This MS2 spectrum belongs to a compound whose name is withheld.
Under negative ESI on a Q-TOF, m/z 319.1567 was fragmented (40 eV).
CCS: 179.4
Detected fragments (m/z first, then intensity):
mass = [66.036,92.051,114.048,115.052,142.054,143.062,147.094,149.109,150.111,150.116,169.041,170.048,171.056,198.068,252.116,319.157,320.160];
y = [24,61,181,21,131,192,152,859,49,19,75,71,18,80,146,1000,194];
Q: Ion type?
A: [M-H]-
Q: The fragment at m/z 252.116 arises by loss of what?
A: C4H5N
Q: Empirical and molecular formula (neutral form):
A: C19H20N4O
Q: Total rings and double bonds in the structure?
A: 12
Q: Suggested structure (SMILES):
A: O=C(c1c[nH]nc1-c1ccccc1)N1CCC(n2cccc2)CC1
